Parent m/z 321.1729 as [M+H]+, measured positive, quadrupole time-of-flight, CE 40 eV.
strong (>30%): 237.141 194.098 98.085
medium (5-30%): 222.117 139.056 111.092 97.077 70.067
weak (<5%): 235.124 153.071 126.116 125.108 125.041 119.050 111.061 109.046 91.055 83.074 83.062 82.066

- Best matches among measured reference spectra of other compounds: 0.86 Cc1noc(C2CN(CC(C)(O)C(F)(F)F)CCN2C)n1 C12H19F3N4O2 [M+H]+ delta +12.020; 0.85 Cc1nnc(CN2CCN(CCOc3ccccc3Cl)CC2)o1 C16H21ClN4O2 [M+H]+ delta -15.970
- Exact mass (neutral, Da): 320.1649
- Neutral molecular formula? C16H21FN4O2
- Assign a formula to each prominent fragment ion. 237.141 C13H18FN2O+, 194.098 C11H13FNO+, 98.085 C5H10N2+
- Double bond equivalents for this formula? 8
- Top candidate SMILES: Cc1noc(C2CN(CCOc3ccccc3F)CCN2C)n1
